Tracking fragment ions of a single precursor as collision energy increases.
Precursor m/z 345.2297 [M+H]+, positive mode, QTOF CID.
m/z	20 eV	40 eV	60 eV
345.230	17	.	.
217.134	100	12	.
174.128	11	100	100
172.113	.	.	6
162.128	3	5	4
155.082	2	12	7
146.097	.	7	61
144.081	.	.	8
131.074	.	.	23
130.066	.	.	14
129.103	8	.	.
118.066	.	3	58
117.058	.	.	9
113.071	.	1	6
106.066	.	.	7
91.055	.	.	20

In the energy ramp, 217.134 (C13H17N2O+) starts as the base peak and 174.128 (C12H16N+) ends as it.
1. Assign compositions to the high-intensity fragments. 217.134 C13H17N2O+, 174.128 C12H16N+, 155.082 C7H11N2O2+, 146.097 C10H12N+, 131.074 C9H9N+, 130.066 C9H8N+, 118.066 C8H8N+, 91.055 C7H7+
2. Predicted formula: C19H28N4O2
3. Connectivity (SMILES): CC(=O)NC1CCN(C(=O)NCc2ccccc2N2CCCCC2)C1
